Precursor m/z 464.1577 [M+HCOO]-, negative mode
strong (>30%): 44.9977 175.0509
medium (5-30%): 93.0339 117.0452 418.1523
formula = C22H21N5O4
fragments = 418.1523 C22H20N5O4-; 175.0509 C9H7N2O2-; 117.0452 C7H5N2-; 93.0339 C6H5O-
neutral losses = CH2O2 (formic acid from the adduct) to 418.1523
groups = amide; benzene ring
name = N-{[5-(PHENOXYMETHYL)-1,2,4-OXADIAZOL-3-YL]METHYL}-4-[5-(PROPAN-2-YL)-1,2,4-OXADIAZOL-3-YL]BENZAMIDE
smiles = CC(C)c1nc(-c2ccc(C(=O)NCc3noc(COc4ccccc4)n3)cc2)no1
instrument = Orbitrap ID-X
collision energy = merged NCE 15/20/60
